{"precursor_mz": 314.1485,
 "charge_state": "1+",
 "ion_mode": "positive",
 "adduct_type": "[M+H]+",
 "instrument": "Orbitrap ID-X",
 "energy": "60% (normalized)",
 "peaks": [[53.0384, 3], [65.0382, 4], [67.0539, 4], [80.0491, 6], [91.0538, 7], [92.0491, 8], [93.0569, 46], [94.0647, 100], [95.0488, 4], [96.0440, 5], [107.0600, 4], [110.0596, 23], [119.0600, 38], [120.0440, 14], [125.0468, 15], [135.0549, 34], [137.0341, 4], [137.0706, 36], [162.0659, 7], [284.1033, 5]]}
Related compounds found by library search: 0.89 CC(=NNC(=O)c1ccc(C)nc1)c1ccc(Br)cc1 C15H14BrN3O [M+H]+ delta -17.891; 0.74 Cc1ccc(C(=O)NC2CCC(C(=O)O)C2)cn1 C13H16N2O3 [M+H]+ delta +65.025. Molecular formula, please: C17H19N3O3. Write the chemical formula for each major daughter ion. 162.0659 C8H8N3O+, 137.0706 C7H9N2O+, 135.0549 C7H7N2O+, 120.0440 C7H6NO+, 119.0600 C7H7N2+, 94.0647 C6H8N+, 93.0569 C6H7N+, 92.0491 C6H6N+. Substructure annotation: amide, methoxy, benzene ring, pyridine. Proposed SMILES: CCOc1ccc(C=NNC(=O)c2ccc(C)nc2)cc1OC.
